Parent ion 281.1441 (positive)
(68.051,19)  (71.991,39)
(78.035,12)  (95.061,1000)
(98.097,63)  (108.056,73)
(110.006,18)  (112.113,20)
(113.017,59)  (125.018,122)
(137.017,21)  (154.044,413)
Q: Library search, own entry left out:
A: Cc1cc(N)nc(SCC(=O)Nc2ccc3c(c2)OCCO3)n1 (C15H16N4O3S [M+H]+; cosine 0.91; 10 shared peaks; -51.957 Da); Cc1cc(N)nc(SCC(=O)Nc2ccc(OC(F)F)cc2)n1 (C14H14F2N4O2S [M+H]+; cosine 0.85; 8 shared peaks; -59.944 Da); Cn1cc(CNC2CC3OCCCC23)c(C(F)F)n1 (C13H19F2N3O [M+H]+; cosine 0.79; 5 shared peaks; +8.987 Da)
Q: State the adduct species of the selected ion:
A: [M+H]+
Q: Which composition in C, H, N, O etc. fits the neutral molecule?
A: C13H20N4OS
Q: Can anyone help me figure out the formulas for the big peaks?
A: 154.044 C6H8N3S+; 125.018 C5H5N2S+; 108.056 C5H6N3+; 98.097 C6H12N+; 95.061 C5H7N2+
Q: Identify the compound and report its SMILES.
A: Cc1cc(N)nc(SCC(=O)N2CCCCCC2)n1
Q: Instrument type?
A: Bruker timsTOF Pro 2
Q: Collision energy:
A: 60 eV
